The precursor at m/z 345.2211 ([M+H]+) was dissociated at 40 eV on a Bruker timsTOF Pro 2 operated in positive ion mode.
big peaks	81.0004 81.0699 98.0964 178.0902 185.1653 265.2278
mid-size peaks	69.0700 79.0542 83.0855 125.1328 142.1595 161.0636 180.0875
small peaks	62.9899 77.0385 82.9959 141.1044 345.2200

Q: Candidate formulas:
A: C15H26F2N6O (+0.6 ppm), C17H32N2O3S (+1.3 ppm), C12H27F3N6O2 (-2.7 ppm); 24 CHNOPSFCl formulas within 10 ppm
Q: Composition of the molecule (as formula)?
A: C17H32N2O3S
Q: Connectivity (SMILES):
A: CC1(C)CCCC(CNC(=O)NC2CCCC(S(C)(=O)=O)C2)C1
